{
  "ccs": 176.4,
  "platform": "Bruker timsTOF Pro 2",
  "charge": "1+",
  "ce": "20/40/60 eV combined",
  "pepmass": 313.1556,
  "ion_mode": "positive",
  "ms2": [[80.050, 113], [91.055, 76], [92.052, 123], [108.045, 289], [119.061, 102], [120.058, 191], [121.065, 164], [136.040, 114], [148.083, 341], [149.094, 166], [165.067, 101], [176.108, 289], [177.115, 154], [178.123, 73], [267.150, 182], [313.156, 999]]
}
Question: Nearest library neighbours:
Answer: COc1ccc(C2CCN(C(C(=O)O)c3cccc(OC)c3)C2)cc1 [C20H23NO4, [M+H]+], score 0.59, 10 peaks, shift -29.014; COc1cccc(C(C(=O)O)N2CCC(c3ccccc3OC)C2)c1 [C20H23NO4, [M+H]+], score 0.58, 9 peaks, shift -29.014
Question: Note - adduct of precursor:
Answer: [M+H]+
Question: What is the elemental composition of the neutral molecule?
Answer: C18H20N2O3
Question: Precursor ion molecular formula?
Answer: C18H21N2O3+
Question: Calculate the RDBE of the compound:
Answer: 10
Question: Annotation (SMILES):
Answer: CCOc1ccc2c(c1)CN(C(C(=O)O)c1cccnc1)CC2
